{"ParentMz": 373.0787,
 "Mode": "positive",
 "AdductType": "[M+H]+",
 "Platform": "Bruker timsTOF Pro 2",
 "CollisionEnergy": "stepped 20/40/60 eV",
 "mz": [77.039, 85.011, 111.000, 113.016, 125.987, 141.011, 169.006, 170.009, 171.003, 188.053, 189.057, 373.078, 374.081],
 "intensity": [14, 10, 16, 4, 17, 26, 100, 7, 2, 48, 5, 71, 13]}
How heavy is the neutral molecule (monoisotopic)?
372.0699
If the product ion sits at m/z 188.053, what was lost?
C8H8ClNO2
Molecular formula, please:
C19H17ClN2O2S
Name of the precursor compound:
4-chloro-3-methoxy-N-[2-(2-phenyl-1,3-thiazol-4-yl)ethyl]benzamide
Structure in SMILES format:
COc1cc(C(=O)NCCc2csc(-c3ccccc3)n2)ccc1Cl
